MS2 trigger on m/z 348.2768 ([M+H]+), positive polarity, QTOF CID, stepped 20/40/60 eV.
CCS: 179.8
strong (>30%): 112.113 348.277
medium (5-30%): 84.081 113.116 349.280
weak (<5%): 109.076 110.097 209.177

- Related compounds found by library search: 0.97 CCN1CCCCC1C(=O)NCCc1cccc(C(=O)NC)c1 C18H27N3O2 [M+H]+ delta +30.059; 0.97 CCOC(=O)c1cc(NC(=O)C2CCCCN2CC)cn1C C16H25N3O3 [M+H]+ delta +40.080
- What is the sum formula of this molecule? C19H33N5O
- Interpreted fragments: 209.177 C11H21N4+; 112.113 C7H14N+; 84.081 C5H10N+
- Groups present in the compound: amide; tertiary amine; piperidine; imidazole
- Structure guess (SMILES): CCN1CCCCC1C(=O)N1CCCN(Cc2nccn2CC)CC1
